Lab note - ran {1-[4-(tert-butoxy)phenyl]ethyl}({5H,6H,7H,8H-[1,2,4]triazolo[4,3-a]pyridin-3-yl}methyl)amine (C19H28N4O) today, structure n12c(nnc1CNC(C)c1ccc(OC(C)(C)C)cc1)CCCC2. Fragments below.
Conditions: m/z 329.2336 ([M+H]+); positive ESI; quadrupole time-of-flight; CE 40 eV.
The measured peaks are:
77.0389 33 / 82.0404 24 / 91.0544 27 / 93.0704 56 / 103.0548 47 / 121.0649 836 / 124.0870 999 / 136.0872 165 / 153.1137 228
Collision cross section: 179.2
